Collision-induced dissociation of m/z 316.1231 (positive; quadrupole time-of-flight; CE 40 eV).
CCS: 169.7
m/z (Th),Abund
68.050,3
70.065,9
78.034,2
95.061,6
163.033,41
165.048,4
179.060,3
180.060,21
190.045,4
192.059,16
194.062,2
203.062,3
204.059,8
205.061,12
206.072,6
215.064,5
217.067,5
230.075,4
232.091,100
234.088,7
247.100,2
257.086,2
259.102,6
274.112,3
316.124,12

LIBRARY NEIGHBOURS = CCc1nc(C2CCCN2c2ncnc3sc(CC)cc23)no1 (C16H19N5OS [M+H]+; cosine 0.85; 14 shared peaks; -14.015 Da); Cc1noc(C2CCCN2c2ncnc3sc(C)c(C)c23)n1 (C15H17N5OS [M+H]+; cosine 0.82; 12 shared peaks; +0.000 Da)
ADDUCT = [M+H]+
CANDIDATE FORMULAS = C16H23Cl2NO (+0.5 ppm), C15H17N5OS (+1.4 ppm), C9H20Cl2FN7 (+5.4 ppm), C10H23FN3O3PS (-7.5 ppm), C11H19F2NO7 (+9.1 ppm); 42 CHNOPSFCl formulas within 10 ppm
FORMULA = C15H17N5OS
FRAGMENTS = 232.091 C12H14N3S+, 215.064 C12H11N2S+, 204.059 C10H10N3S+, 192.059 C9H10N3S+, 180.060 C8H10N3S+, 163.033 C8H7N2S+, 95.061 C5H7N2+, 70.065 C4H8N+
GROUPS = pyrrolidine, thiophene, pyrimidine
NAME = 3-(1-{5,6-dimethylthieno[2,3-d]pyrimidin-4-yl}pyrrolidin-2-yl)-5-methyl-1,2,4-oxadiazole
SMILES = Cc1nc(C2CCCN2c2ncnc3sc(C)c(C)c23)no1
